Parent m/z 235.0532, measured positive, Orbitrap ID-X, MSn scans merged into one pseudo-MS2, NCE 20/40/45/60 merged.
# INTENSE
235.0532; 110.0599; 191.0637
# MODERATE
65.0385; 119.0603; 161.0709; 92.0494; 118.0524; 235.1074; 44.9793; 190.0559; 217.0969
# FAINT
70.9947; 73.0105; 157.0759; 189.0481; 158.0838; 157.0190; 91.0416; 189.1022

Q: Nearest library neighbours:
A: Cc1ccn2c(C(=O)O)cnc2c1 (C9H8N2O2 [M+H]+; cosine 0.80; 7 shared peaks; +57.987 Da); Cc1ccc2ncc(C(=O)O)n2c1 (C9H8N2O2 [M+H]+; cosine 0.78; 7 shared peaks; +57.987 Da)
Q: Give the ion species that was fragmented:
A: [M+H]+
Q: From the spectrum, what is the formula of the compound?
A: C11H10N2O2S
Q: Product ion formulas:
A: 191.0637 C10H11N2S+, 190.0559 C10H10N2S+, 92.0494 C6H6N+
Q: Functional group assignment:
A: carboxylic acid, pyridine, thiazole
Q: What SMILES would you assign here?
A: Cc1nc(Cc2ccccn2)sc1C(=O)O
